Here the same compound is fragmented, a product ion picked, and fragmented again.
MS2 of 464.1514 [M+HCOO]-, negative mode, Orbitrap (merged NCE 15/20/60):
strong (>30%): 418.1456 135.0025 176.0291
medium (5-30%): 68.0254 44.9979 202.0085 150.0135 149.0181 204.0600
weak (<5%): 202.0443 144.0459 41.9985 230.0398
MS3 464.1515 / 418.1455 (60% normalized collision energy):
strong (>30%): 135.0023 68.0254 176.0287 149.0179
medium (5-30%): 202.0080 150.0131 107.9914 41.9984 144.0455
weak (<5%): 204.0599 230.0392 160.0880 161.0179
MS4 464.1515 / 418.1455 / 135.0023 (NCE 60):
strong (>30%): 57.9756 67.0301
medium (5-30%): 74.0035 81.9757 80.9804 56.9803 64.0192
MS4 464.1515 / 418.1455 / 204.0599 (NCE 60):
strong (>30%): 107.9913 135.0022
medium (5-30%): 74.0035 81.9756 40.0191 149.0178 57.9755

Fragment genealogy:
C22H22N7O3S-, minus CH2O2 gives C21H20N7OS-, minus C15H17N5O gives C6H3N2S-
C22H22N7O3S-, minus CH2O2 gives C21H20N7OS-, minus C11H10N4O gives C10H10N3S-
1. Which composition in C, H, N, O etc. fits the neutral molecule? C21H21N7OS
2. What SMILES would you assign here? O=C(NCc1cccc(Cn2cncn2)c1)C1CCCN1c1ncnc2sccc12
